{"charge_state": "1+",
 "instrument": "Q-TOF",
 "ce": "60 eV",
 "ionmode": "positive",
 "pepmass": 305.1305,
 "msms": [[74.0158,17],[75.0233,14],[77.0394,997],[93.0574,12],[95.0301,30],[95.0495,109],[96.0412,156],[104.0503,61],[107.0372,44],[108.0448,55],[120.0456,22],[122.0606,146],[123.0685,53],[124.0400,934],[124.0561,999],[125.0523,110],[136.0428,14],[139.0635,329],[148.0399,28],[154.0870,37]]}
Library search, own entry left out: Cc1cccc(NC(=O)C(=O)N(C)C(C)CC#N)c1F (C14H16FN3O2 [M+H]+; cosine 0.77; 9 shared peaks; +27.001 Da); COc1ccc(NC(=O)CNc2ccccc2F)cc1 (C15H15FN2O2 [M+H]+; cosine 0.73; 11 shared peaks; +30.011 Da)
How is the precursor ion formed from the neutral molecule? [M+H]+
Exact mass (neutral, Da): 304.1223
Which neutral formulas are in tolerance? C18H21ClO2 (+0.7 ppm), C16H17FN2O3 (+3.0 ppm), C14H19F3N2S (+3.7 ppm), C11H17F5N2O2 (+7.2 ppm), C13H18F6O (-9.7 ppm); 44 CHNOPSFCl formulas within 10 ppm
Assigned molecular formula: C16H17FN2O3
Top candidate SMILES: COc1ccc(NC(=O)CNc2ccccc2F)c(OC)c1
